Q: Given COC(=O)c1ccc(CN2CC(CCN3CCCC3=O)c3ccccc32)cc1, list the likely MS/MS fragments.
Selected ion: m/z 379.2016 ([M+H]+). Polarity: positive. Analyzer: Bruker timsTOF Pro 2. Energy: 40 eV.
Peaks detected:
Product m/z	291.1496	262.1230	234.1283	230.1412	174.0917	149.0600	145.0887	144.0810	143.0735	132.0811	130.0654	121.0651	119.0732	118.0655	113.0838	98.0604
RA	33	47	23	18	24	53	55	79	18	100	31	22	75	40	39	71
ann	C19H19N2O+	C18H16NO+	C17H16N+	C14H18N2O+	C11H12NO+	C9H9O2+	C10H11N+	C10H10N+	C10H9N+	C9H10N+	C9H8N+	C8H9O+	C8H9N+	C8H8N+	C6H11NO+	C5H8NO+
Ion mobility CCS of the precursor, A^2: 191.0
